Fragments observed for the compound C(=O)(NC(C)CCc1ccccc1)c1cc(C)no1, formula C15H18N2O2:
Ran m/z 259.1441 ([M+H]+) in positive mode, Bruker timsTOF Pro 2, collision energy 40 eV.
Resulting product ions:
abundant: m/z 82.0292	91.0549
less abundant: m/z 127.0512
low abundance: m/z 65.0393	110.0241
Collision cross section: 156.6
